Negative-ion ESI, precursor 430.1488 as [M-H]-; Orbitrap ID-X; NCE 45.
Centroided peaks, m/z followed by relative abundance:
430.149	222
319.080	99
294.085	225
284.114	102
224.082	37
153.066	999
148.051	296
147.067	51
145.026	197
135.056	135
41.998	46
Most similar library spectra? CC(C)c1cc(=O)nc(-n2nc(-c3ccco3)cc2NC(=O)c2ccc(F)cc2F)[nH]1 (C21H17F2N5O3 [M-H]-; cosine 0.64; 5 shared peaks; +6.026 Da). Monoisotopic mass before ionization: 431.1569. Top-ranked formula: C21H20F3N5O2. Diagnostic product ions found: 41.998 = cyanate. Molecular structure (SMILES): CC(C)c1cc(=O)nc(-n2nc(C3CC3)cc2NC(=O)c2ccccc2C(F)(F)F)[nH]1.
